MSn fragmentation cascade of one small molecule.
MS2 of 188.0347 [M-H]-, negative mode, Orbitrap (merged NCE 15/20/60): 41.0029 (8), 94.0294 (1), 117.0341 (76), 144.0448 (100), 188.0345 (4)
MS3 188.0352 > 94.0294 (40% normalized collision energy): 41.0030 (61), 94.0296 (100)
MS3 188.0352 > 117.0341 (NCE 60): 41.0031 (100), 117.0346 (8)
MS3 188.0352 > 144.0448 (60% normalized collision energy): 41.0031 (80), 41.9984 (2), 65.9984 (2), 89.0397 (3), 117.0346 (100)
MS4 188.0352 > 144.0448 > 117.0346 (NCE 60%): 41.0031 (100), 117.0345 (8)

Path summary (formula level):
C10H6NO3- -(CO2)-> C9H6NO- -(CHN)-> C8H5O-
Q: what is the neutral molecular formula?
C10H7NO3
Please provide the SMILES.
O=C(O)c1ocnc1-c1ccccc1
